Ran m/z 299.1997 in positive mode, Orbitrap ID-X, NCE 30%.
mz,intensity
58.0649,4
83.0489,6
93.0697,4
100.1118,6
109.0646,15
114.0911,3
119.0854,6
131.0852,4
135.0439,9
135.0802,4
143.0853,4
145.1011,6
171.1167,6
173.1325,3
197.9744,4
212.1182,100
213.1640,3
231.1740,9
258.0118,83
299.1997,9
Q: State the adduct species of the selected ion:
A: [M+H]+
Q: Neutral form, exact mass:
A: 298.1933
Q: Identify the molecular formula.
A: C20H26O2
Q: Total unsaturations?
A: 8
Q: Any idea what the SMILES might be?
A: C#CC1(O)CCC2C3CCC4=CC(=O)CCC4C3CCC21C
Q: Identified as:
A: norethindrone
